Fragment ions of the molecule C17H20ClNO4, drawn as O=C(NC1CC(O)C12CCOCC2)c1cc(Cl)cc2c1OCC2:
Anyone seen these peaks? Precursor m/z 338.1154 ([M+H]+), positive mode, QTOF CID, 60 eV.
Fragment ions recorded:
TALL [above 30% of base peak]: m/z 89.039 [C7H5+], 118.042, 125.016 [C7H6Cl+], 181.006 [C9H6ClO2+]
MEDIUM [5-30%]: m/z 99.000 [C5H4Cl+], 117.034 [C8H5O+], 153.011 [C8H6ClO+]
SHORT [below 5%]: m/z 77.039 [C6H5+]
CCS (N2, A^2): 177.0
